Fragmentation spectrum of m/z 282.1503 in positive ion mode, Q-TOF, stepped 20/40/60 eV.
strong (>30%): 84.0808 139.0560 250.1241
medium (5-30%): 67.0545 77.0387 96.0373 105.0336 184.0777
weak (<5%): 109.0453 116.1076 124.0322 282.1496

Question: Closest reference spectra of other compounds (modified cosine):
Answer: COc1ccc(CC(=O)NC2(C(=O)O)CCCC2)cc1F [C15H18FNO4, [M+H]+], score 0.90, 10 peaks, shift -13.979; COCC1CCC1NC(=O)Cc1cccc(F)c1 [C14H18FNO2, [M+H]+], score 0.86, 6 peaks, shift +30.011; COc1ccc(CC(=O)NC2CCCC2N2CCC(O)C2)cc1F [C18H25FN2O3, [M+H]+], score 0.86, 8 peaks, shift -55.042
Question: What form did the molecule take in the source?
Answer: [M+H]+
Question: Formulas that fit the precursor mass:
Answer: C15H20FNO3 (+1.1 ppm), C13H22F3NS (+1.8 ppm), C10H23N3O4S (+7.5 ppm); 17 CHNOPSFCl formulas within 10 ppm
Question: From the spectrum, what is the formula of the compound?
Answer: C15H20FNO3
Question: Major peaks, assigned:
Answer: 250.1241 C14H17FNO2+, 139.0560 C8H8FO+, 84.0808 C5H10N+
Question: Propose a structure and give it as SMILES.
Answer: COCC1CCC1NC(=O)Cc1ccc(OC)c(F)c1
